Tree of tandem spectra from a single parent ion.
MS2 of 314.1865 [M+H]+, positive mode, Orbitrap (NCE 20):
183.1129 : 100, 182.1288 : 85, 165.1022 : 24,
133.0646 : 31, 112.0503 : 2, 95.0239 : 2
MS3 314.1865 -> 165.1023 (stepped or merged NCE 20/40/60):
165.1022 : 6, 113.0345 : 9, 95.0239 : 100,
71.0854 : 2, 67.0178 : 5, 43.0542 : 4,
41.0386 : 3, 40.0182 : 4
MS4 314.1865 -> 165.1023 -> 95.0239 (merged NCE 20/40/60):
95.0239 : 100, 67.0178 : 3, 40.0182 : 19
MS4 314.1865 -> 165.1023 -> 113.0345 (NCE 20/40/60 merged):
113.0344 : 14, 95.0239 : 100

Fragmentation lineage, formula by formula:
C18H24N3O2+ -(C9H11NO)-> C9H13N2O+ -(C5H10)-> C4H3N2O+
Q: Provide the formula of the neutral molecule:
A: C18H23N3O2
Q: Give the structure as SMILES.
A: n1c(C(=O)NC2c3ccccc3CC2O)ccn1C(CC)CC
